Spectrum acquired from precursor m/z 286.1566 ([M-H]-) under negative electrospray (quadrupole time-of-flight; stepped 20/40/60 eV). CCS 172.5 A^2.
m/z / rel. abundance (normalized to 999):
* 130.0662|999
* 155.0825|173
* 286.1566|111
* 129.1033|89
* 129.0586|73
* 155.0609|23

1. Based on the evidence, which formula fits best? C16H21N3O2
2. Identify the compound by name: N-tert-butyl-2-[(2-methyl-1H-indol-3-yl)formamido]acetamide
3. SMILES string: Cc1[nH]c2ccccc2c1C(=O)NCC(=O)NC(C)(C)C
